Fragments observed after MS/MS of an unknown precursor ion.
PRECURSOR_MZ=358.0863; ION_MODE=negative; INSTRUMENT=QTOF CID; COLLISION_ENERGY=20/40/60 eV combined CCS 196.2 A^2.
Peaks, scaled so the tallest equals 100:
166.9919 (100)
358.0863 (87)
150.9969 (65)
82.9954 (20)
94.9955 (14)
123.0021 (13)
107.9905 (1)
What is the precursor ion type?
[M-H]-
Monoisotopic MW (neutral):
359.0940
Proposed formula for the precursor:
C17H16N3O4S-
Annotated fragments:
94.9955 C5H3S-; 82.9954 C4H3S-
What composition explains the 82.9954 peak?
C4H3S-
What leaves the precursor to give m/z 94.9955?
C12H13N3O4
Formula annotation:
C17H17N3O4S
Degrees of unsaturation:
11
Key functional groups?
amide, benzene ring, thiophene
Compound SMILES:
CCOc1ccc(-c2nonc2NC(=O)c2cccs2)cc1OCC
Identify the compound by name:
N-[4-(3,4-diethoxyphenyl)-1,2,5-oxadiazol-3-yl]thiophene-2-carboxamide
